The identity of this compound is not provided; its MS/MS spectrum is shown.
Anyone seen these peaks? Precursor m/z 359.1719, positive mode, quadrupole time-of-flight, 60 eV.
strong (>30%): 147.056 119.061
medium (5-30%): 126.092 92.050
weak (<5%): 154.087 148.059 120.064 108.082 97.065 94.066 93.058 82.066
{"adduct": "[M+H]+", "neutral_mass": "358.1641", "precursor_ion": "C18H23N4O4+", "fragments": "147.056 C8H7N2O+, 126.092 C7H12NO+, 119.061 C7H7N2+, 97.065 C6H9O+, 92.050 C6H6N+", "formula": "C18H22N4O4", "rdbe": "10", "groups": "amide; benzene ring; pyrrolidine; imidazole", "smiles": "CNC(=O)C12CCOCC1CN(C(=O)Cn1c(=O)[nH]c3ccccc31)C2"}
